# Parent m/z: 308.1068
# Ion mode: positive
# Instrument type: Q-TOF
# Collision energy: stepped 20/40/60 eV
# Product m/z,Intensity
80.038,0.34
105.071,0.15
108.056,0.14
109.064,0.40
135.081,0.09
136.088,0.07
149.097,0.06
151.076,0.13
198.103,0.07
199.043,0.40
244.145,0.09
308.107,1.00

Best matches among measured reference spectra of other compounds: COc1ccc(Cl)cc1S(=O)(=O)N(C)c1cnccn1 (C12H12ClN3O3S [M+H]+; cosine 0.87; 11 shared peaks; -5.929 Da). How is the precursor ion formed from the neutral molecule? [M+H]+. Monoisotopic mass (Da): 307.0991. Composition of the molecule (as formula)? C14H17N3O3S. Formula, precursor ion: C14H18N3O3S+. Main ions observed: 199.043 C9H11O3S+, 105.071 C8H9+, 80.038 C4H4N2+. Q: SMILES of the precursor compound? n1ccncc1N(C)S(=O)(=O)c1c(C)cc(C)cc1OC. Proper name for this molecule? 2-methoxy-N,4,6-trimethyl-N-(pyrazin-2-yl)benzene-1-sulfonamide.
